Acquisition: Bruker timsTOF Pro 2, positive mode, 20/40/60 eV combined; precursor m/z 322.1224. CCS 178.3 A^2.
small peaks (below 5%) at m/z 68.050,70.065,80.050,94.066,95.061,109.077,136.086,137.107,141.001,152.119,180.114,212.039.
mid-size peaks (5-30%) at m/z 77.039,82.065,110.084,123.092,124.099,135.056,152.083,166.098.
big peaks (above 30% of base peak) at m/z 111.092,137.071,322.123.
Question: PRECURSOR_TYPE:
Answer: [M+H]+
Question: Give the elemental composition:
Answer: C15H19N3O3S
Question: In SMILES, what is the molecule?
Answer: Cc1nn(C)c(C)c1C(=O)NCCS(=O)(=O)c1ccccc1
